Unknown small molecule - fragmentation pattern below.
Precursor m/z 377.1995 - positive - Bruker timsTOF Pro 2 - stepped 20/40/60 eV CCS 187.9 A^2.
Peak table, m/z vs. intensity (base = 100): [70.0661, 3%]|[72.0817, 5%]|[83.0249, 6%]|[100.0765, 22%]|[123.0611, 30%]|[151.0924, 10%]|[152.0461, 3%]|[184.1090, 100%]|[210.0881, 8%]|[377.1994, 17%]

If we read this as [M+H]+, the neutral should be 377.1995 - 1.0073 = 376.1922 Da.
Mass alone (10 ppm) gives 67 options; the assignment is C19H25FN4O3, error +3.1 ppm, RDBE 9.
Reading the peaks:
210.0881 C9H12N3O3+, loss of C10H14FN
151.0924 C10H12F+, loss of C9H14N4O3
123.0611 C8H8F+, loss of C11H18N4O3
100.0765 C5H10NO+, loss of C14H16FN3O2; methylene-morpholinium
72.0817 C4H10N+, loss of C15H16FN3O3
Parts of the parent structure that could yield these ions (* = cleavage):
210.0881 *C(=O)N1CC(C)OC(c2nc(C)no2)C1
151.0924 *C(C)Cc1ccc(F)cc1C
123.0611 *Cc1ccc(F)cc1C
100.0765 *C1CN(*)CC(C)O1
Verdict: Cc1noc(C2CN(C(=O)NC(C)Cc3ccc(F)cc3C)CC(C)O2)n1 (formula C19H25FN4O3).
